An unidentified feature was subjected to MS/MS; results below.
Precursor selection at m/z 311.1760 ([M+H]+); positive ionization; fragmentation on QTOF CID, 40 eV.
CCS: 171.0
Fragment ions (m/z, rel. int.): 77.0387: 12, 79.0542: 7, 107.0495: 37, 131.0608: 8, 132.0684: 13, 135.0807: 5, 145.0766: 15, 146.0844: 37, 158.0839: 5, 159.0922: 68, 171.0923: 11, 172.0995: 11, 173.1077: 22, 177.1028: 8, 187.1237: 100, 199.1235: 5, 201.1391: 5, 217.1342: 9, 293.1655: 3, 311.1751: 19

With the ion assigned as [M+H]+, the free molecule has mass 311.1760 - 1.0073 = 310.1687.
Got 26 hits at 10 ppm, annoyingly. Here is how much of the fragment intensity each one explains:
C16H23FN2O3 -1.8 ppm, 95%
C19H22N2O2 +1.9 ppm, 100%
C12H19FN8O +6.9 ppm, 99%
C16H26N2O2S -8.9 ppm, 95%
The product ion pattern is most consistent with C19H22N2O2 (mass error +1.9 ppm, RDBE 10).
Subformula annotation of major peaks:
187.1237 C12H15N2+, loss of C7H8O2
173.1077 C11H13N2+, loss of C8H10O2
159.0922 C10H11N2+, loss of C9H12O2
146.0844 C9H10N2+, loss of C10H13O2
145.0766 C9H9N2+, loss of C10H14O2
132.0684 C8H8N2+, loss of C11H15O2
107.0495 C7H7O+, loss of C12H16N2O
Fragment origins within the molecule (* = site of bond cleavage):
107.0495 *COc1ccccc1
The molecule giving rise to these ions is OCCCc1nc2ccccc2n1CCCOc1ccccc1 (C19H22N2O2).
